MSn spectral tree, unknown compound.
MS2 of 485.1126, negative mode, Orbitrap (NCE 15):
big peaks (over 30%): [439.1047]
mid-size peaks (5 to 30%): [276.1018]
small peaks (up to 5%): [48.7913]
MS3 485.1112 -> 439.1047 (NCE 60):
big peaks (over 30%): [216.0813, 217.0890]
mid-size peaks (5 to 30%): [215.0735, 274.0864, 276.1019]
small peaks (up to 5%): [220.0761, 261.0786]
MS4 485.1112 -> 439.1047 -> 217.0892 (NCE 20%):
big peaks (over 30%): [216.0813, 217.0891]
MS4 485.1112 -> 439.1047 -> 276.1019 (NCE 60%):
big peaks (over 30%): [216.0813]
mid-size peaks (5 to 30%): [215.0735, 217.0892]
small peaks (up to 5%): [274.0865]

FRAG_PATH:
C24H22ClN2O7- -(CH2O2)-> C23H20ClN2O5- -(C7H9ClNO5)-> C16H11N-
ADDUCT: [M+HCOO]-
FORMULA: C23H21ClN2O5
SMILES: c1ccc2[nH]c3c(c2c1)CC(C(=O)OC)N(C(=O)CCl)C3c1ccc(C(=O)OC)cc1
NAME: RSL3
